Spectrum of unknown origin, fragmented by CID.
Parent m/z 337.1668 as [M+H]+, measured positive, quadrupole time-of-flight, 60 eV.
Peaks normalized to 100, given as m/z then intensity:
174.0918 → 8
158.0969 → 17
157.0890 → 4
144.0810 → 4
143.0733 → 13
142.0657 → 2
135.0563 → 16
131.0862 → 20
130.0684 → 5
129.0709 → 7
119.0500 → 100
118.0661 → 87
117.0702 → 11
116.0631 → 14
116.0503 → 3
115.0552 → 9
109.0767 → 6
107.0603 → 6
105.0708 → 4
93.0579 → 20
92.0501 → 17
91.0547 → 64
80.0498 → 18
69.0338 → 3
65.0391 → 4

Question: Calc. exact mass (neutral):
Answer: 336.1586
Question: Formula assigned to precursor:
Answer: C19H21N4O2+
Question: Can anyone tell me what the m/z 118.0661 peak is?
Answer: C8H8N+
Question: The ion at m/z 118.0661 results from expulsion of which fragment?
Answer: C11H13N3O2
Question: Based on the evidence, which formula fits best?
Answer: C19H20N4O2
Question: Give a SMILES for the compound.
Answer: Cc1ccc(-c2nc(CCNC(=O)NCc3ccncc3)co2)cc1
